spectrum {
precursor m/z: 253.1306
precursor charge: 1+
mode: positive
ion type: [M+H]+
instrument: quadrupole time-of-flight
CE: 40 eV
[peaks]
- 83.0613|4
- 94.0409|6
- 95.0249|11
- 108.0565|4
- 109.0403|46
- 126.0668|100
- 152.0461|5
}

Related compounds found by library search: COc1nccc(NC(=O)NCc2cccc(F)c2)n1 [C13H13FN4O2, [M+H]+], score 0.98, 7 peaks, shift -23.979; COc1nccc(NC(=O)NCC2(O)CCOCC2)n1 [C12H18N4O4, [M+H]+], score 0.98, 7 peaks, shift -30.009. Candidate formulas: C8H17FN4O4 (-0.2 ppm), C9H21N2O4P (-2.3 ppm), C11H16N4O3 (+4.3 ppm), C9H13FN8 (-5.5 ppm), C8H20N4O3S (-9.1 ppm); 11 CHNOPSFCl formulas within 10 ppm. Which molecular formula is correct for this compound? C11H16N4O3. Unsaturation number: 6. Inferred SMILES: COc1nccc(NC(=O)NCC2CCCO2)n1. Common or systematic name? 1-(2-methoxypyrimidin-4-yl)-3-[(oxolan-2-yl)methyl]urea.
